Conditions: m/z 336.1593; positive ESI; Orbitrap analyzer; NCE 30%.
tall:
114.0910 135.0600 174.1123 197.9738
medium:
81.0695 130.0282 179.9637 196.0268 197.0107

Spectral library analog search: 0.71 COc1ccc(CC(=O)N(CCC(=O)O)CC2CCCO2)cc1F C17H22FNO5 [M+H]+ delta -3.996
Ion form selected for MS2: [M+H]+
Exact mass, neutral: 335.1533
Candidate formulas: C13H23ClFN5O2 (-1.2 ppm), C14H21N7OS (-2.4 ppm), C8H20F3N7O4 (-2.6 ppm), C18H22FNO4 (-3.8 ppm), C9H24F2N5O4P (-4.1 ppm); 23 CHNOPSFCl formulas within 5 ppm
So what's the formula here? C18H22FNO4
Precursor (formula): C18H23FNO4+
Annotate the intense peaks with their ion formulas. 174.1123 C8H16NO3+; 135.0600 C9H8F+; 114.0910 C6H12NO+
Tentative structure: O=C(O)CCN(CC1CCCO1)C(=O)C1CCc2cc(F)ccc21
